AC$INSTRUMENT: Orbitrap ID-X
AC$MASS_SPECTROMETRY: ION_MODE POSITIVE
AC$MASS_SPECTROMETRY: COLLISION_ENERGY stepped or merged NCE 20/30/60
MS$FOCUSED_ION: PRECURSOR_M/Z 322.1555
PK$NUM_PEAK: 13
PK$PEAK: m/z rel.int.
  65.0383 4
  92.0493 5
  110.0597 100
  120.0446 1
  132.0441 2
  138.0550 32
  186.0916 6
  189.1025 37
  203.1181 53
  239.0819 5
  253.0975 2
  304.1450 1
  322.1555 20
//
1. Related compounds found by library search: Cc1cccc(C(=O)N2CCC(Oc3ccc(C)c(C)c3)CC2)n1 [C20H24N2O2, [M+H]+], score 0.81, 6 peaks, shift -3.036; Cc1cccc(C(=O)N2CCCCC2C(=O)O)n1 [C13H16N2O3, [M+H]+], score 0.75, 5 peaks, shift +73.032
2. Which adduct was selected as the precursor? [M+H]+
3. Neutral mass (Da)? 321.1477
4. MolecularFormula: C19H19N3O2
5. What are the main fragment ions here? 203.1181 C12H15N2O+, 189.1025 C11H13N2O+, 110.0597 C6H8NO+
6. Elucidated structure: Cc1ccc(C(=O)N2CCCCC2c2nc3ccccc3o2)nc1
7. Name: 2-[1-(5-methylpyridine-2-carbonyl)piperidin-2-yl]-1,3-benzoxazole
